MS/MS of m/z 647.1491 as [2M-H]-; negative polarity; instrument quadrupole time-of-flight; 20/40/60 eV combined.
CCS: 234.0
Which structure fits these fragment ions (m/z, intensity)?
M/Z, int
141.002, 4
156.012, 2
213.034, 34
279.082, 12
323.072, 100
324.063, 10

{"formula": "C14H16N2O5S", "smiles": "c1(C(=O)O)ccc(S(=O)(=O)NCC(=O)NC2C=CCC2)cc1"}
